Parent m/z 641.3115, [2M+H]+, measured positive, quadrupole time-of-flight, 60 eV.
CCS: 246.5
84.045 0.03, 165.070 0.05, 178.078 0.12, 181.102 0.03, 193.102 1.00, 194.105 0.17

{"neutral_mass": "320.1525", "formula": "C20H20N2O2", "precursor_ion": "C40H41N4O4+", "smiles": "O=C1CCC(C(=O)N2CC=C(c3cccc4ccccc34)CC2)N1"}
